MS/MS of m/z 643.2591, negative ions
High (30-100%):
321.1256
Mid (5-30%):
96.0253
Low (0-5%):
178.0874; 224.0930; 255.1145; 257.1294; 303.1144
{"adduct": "[2M-H]-", "formula": "C16H19FN2O4", "precursor_ion": "C32H37F2N4O8-", "fragments": "321.1256 C16H18FN2O4-; 96.0253 C5H3FN-", "smiles": "O=C(O)C1CCC(C2CCN(C(=O)c3ccncc3F)CC2)O1", "instrument": "Bruker timsTOF Pro 2", "collision_energy": "60 eV", "ccs": "248.3"}
